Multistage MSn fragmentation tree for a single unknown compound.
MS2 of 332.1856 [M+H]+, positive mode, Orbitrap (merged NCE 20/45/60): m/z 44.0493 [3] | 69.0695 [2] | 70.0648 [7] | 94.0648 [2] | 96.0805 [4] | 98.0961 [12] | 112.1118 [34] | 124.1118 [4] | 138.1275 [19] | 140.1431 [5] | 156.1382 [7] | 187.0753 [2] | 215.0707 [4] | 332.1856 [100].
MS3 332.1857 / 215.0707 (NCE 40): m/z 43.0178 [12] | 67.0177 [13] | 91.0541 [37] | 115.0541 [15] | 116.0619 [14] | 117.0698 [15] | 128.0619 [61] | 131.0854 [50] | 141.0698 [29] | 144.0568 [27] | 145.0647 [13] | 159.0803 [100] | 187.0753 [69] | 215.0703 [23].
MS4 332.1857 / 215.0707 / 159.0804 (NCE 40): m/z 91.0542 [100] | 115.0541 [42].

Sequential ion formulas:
C19H26NO4+, minus C6H15NO gives C13H11O3+, minus C2O2 gives C11H11O+
FORMULA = C19H25NO4
SMILES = Cc1cc(=O)oc2cc(OCC(O)CN3CCC(C)CC3)ccc12
NAME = 7-[2-hydroxy-3-(4-methyl-1-piperidinyl)propoxy]-4-methyl-2H-chromen-2-one
